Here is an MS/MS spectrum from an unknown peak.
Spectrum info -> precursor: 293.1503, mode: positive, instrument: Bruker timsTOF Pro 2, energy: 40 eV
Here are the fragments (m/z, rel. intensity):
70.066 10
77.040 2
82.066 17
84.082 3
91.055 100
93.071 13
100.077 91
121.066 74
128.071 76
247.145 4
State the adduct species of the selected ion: [M+H]+
What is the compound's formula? C15H20N2O4
Suggested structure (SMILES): COc1ccccc1CNC(=O)CN1CCCC1C(=O)O
